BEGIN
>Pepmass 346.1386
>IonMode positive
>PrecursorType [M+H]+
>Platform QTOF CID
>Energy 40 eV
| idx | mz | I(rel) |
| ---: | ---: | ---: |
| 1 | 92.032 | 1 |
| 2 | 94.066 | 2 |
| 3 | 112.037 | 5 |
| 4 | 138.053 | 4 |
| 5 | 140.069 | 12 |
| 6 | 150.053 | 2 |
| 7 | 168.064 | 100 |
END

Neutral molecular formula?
C15H18F3N3O3
Predicted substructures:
amide, tertiary amine, benzene ring, morpholine, trifluoromethyl
SMILES:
O=C(CNC(=O)C1COCCN1CC(F)(F)F)Nc1ccccc1
